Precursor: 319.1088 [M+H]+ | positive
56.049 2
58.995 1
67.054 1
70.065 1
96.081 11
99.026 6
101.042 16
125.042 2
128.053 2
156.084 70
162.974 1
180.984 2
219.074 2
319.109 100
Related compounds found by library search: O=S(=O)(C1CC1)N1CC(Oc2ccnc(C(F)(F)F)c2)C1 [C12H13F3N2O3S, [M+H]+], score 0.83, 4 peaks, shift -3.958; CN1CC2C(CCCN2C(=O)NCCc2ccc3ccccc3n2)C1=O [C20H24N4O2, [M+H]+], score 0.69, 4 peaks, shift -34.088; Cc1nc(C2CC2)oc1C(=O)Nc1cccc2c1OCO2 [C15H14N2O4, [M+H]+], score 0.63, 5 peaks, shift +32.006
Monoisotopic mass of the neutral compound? 318.1014
What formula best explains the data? C14H17F3N2OS
Annotated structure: FC(F)(F)c1cc(OC2CN(C3CCSCC3)C2)ccn1
Instrument: Orbitrap ID-X
CE: NCE 20
